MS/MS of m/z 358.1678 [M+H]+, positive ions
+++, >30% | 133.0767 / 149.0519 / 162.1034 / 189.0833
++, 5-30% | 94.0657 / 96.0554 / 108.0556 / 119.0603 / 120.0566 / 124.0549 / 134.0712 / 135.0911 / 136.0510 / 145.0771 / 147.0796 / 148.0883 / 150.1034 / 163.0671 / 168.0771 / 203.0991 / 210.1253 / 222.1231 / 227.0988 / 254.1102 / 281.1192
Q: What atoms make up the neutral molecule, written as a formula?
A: C18H20FN5O2
Q: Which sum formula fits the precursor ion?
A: C18H21FN5O2+
Q: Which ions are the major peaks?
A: 189.0833 C11H10FN2+, 149.0519 C8H6FN2+, 136.0510 C6H6N3O+
Q: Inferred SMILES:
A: COCC(=O)Nc1c[nH]nc1C1CCCN(c2cccc(F)c2C#N)C1
Q: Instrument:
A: Bruker timsTOF Pro 2
Q: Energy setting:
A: 40 eV
Q: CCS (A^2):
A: 183.2
